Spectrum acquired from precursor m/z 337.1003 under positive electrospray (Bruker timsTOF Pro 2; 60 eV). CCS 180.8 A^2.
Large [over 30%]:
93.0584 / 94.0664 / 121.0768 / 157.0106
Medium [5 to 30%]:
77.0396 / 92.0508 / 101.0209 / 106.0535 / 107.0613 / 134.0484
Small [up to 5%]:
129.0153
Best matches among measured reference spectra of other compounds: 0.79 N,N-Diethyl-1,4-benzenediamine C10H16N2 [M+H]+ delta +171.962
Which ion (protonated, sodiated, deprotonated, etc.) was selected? [M+H]+
Neutral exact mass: 336.0922
Formula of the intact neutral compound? C16H14F2N2O4
SMILES: COC(=O)N(C)c1ccc(NC(=O)c2c(O)cc(F)cc2F)cc1
